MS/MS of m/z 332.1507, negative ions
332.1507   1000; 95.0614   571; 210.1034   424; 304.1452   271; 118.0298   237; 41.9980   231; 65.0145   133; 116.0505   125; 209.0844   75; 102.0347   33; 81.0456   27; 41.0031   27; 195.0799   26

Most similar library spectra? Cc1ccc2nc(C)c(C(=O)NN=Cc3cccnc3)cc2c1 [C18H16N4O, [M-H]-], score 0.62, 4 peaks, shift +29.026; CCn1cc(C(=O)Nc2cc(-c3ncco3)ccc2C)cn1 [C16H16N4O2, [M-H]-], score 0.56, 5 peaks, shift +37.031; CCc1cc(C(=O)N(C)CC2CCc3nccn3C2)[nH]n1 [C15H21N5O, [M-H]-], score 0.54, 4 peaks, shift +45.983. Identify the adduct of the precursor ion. [M-H]-. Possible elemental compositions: C15H24FNO6 (-2.4 ppm), C19H19N5O (-3.0 ppm), C16H28FNOS2 (-5.0 ppm); 19 CHNOPSFCl formulas within 5 ppm. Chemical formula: C19H19N5O. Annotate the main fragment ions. 210.1034 C13H12N3-, 118.0298 C7H4NO-, 95.0614 C5H7N2-. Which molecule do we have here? 3-[(3,5-dimethyl-1H-pyrazol-1-yl)methyl]-N'-(3-pyridinylmethylene)benzohydrazide. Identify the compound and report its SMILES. N(=Cc1cccnc1)NC(=O)c1cccc(Cn2nc(C)cc2C)c1. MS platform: Orbitrap ID-X, MSn scans merged into one pseudo-MS2. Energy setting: merged NCE 20/40/45/60.
